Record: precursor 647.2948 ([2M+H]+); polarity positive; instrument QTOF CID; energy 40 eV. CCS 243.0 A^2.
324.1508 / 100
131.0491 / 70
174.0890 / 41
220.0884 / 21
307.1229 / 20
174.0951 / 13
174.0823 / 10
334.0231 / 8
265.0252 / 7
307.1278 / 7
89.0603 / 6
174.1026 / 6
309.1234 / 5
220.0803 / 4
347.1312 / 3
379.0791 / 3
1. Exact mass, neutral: 323.1434
2. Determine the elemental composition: C19H18FN3O
3. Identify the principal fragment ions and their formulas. 324.1508 C19H19FN3O+, 220.0884 C11H11FN3O+, 174.1026 C10H12N3+, 131.0491 C9H7O+
4. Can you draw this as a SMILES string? N#Cc1cc(CN2CCNC(=O)CC2c2ccccc2)ccc1F
